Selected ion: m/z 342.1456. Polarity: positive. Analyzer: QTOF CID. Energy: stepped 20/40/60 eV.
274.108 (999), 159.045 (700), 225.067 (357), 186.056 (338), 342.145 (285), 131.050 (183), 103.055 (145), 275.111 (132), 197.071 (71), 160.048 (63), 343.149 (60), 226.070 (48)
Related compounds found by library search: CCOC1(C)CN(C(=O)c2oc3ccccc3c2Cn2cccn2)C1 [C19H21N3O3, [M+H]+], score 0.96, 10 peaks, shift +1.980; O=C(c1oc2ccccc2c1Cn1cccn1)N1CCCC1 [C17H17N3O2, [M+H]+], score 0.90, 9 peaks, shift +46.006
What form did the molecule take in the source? [M+H]+
Exact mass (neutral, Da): 341.1376
Identify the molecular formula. C18H19N3O4
Can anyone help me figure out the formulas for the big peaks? 274.108 C15H16NO4+; 225.067 C13H9N2O2+; 186.056 C11H8NO2+; 159.045 C10H7O2+; 131.050 C9H7O+
Compound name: 3-(methoxymethyl)-1-{3-[(1H-pyrazol-1-yl)methyl]-1-benzofuran-2-carbonyl}azetidin-3-ol
Enter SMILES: COCC1(O)CN(C(=O)c2oc3ccccc3c2Cn2cccn2)C1
